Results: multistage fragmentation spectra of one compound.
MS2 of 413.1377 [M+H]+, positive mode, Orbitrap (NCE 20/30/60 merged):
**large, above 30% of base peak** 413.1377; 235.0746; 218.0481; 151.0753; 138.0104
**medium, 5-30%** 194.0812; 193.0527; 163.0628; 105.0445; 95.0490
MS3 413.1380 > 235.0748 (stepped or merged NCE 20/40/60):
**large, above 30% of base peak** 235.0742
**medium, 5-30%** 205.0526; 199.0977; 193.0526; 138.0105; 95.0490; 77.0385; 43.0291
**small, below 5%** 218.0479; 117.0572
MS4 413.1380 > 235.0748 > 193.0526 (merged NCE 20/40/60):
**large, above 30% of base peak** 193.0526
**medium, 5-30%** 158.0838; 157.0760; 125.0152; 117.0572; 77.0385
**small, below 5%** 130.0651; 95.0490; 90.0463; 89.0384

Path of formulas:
C21H22ClN4O3+ -(C10H10O3)-> C11H12ClN4+ -(CH2N2)-> C10H10ClN2+
Deduce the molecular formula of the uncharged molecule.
C21H21ClN4O3
Which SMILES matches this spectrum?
COc1ccc(CC(=O)NN=Cc2c(C)nn(-c3ccccc3)c2Cl)cc1OC
